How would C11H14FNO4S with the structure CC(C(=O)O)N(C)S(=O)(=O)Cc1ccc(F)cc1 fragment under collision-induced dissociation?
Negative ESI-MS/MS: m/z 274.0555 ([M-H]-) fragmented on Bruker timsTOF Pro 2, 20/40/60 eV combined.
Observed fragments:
-----
- 274.0551 (34) <C11H13FNO4S->
- 202.0344 (12) <C8H9FNO2S->
- 194.0985 (2)
- 173.0075 (31) <C7H6FO2S->
- 153.0353 (9)
- 102.0557 (100) <C4H8NO2->
- 79.9564 (6) <O3S->
- 63.9617 (5) <O2S->
-----
